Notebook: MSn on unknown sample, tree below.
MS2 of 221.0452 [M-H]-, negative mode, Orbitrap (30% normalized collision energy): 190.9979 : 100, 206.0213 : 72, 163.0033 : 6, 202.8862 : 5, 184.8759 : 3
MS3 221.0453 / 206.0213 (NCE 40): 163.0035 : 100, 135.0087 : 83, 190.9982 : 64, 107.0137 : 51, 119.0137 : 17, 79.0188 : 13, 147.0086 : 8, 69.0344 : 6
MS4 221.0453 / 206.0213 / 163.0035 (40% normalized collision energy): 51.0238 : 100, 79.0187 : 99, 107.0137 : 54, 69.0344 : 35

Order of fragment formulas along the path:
C11H9O5-, minus CH3 gives C10H6O5-, minus C2H3O gives C8H3O4-
Question: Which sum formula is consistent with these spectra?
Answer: C11H10O5
Question: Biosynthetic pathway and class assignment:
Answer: Shikimates and Phenylpropanoids > Coumarins > Simple coumarins
Question: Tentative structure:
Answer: COc1cc2ccc(=O)oc2c(OC)c1O
Question: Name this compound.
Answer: Isofraxidin
